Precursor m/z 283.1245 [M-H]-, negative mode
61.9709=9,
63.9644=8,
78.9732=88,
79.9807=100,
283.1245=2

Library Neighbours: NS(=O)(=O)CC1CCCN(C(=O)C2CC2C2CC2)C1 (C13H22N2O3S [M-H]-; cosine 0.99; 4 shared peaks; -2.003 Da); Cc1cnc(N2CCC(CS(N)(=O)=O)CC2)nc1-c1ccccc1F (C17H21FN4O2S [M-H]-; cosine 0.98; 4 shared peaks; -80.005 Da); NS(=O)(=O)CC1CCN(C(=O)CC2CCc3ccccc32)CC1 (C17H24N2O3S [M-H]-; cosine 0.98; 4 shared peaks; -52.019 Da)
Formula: C12H20N4O2S
Precursor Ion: C12H19N4O2S-
Fragments: 79.9807 H2NO2S-, 78.9732 HNO2S-, 63.9644 O2S-, 61.9709 NOS-
Smiles: Cc1cc(N2CCC(CS(N)(=O)=O)CC2)nc(C)n1
Instrument: Bruker timsTOF Pro 2
Collision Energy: 40 eV
Ccs: 177.4
